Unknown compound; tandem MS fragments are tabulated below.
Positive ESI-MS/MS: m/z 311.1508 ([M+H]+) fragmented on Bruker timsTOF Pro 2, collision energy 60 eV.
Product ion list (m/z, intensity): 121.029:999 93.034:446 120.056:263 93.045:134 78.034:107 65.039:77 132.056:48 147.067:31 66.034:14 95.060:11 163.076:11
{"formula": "C17H18N4O2", "smiles": "CCCOc1ccc(C(=O)NCc2nnc3ccccn23)cc1", "name": "4-propoxy-N-({[1,2,4]triazolo[4,3-a]pyridin-3-yl}methyl)benzamide"}
